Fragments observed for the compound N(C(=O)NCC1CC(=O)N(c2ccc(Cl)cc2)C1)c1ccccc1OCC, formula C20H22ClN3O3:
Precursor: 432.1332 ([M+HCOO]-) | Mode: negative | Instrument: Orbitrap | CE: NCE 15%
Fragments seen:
# +++ (above 30% of base peak)
223.064 [C11H12ClN2O-]
# ++ (5-30%)
44.998 / 249.044 [C12H10ClN2O2-] / 386.128 [C20H21ClN3O3-]
